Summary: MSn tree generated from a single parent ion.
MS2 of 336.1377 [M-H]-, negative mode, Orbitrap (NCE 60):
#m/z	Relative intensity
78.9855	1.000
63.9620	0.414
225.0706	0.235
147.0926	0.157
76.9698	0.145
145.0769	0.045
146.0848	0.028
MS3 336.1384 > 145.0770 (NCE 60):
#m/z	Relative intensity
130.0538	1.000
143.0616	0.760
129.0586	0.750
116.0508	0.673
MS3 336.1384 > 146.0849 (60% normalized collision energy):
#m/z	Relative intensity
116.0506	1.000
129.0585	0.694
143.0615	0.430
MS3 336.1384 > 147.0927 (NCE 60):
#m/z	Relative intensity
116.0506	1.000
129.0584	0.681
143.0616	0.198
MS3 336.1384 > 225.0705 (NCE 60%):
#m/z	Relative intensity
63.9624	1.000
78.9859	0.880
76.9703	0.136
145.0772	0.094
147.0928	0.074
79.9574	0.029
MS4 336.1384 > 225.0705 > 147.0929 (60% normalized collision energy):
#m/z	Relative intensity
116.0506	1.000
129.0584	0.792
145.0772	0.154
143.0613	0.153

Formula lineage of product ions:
C16H22N3O3S- -(C7H13NO3S)-> C9H9N2-
C16H22N3O3S- -(C7H12NO3S)-> C9H10N2-
C16H22N3O3S- -(C7H11NO3S)-> C9H11N2-
C16H22N3O3S- -(C6H9NO)-> C10H13N2O2S- -(CH2O2S)-> C9H11N2-
Formula	C16H23N3O3S
Smiles	CS(=O)(=O)Nc1cccc2c1CCN(C(=O)NCC1CCC1)C2
